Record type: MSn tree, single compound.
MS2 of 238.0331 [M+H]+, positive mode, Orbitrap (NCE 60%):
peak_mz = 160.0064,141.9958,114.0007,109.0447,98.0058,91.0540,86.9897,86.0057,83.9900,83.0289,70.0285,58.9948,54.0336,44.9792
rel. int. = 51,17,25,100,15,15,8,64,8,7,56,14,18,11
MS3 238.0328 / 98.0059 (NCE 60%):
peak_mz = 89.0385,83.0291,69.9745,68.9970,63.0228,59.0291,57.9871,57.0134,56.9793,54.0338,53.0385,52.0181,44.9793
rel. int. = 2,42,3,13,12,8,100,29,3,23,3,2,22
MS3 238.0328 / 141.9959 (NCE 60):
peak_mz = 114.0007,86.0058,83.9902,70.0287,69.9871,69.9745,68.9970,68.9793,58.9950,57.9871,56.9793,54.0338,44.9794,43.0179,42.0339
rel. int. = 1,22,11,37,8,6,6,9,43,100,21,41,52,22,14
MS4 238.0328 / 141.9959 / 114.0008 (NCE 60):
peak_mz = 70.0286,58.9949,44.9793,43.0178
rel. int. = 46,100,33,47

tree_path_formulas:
C11H9FNO2S+, minus C7H5FO2 gives C4H4NS+
C11H9FNO2S+, minus C6H5F gives C5H4NO2S+, minus CO gives C4H4NOS+
Formula	C11H8FNO2S
Smiles	O=C(O)c1cnc(Cc2ccc(F)cc2)s1
